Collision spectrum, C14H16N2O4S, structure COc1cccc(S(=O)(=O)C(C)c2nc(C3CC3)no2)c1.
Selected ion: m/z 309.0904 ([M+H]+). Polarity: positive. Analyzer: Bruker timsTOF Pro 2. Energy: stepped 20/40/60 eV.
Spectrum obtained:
| m/z | rel. int. |
|---|---|
| 77.0388 | 62 |
| 79.0545 | 7 |
| 83.0604 | 46 |
| 92.0259 | 41 |
| 105.0704 | 4 |
| 107.0494 | 100 |
| 127.0215 | 7 |
| 135.0464 | 12 |
| 135.0807 | 40 |
| 137.0706 | 9 |
| 138.0791 | 67 |
| 155.0164 | 46 |
| 171.0114 | 81 |
| 173.0091 | 5 |
| 227.0370 | 18 |
| 309.0910 | 50 |
